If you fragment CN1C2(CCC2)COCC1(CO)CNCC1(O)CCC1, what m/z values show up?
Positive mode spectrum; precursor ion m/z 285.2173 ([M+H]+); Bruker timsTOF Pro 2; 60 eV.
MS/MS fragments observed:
67.0547	110 C5H7+
70.0662	142 C4H8N+
77.0394	155 C6H5+
79.0547	89 C6H7+
81.0706	65 C6H9+
82.0656	203 C5H8N+
84.0811	114 C5H10N+
85.0651	186 C5H9O+
91.0554	123
94.0661	164 C6H8N+
96.0813	286 C6H10N+
98.0974	999 C6H12N+
100.0759	128 C5H10NO+
107.0736	67 C7H9N+
108.0811	74 C7H10N+
110.0976	354 C7H12N+
